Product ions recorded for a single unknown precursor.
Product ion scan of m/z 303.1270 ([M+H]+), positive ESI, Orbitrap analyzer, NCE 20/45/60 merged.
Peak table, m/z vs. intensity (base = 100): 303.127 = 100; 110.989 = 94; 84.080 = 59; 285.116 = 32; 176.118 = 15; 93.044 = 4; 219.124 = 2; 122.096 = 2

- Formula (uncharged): C15H18N4OS
- Structure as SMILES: O=C(NCc1nccc(N2CCCCC2)n1)c1cccs1
